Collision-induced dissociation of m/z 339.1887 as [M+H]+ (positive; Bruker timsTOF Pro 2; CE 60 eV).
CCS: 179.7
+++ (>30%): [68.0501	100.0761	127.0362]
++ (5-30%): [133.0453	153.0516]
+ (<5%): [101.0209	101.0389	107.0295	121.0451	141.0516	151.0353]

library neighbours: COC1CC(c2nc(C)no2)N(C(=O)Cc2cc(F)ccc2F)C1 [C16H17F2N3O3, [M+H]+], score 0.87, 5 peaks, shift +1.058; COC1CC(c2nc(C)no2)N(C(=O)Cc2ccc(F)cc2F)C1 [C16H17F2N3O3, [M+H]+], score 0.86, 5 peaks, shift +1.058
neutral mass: 338.1806
formula: C18H24F2N2O2
rdbe: 7
smiles: COC1CNC(C(=O)NCC2(c3c(F)cccc3F)CCCC2)C1
